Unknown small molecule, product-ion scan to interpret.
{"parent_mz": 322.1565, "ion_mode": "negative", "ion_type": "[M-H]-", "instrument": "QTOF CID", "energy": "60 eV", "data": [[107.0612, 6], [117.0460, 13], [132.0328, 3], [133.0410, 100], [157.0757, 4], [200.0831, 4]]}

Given [M-H]-, one obtains M = 322.1565 + 1.0073 = 323.1638 Da.
Within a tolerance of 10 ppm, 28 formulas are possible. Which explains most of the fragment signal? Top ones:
C19H21N3O2 +1.2 ppm, 100%
C16H22FN3O3 -2.3 ppm, 100%
C14H22ClN7 +3.9 ppm, 100%
Fragment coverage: C19H21N3O2 equals C14H22ClN7. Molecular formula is C19H21N3O2 (+1.2 ppm, RDBE 11).
Explaining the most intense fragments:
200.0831 C11H10N3O-, loss of C8H10O
157.0757 C10H9N2-, loss of C9H11NO2
133.0410 C7H5N2O-, loss of C12H15NO
117.0460 C7H5N2-, loss of C12H15NO2
107.0612 C6H7N2-, loss of C13H13NO2
Final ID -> Cc1ccccc1CNc1ccccc1NC(=O)C1CCC(=O)N1 | C19H21N3O2
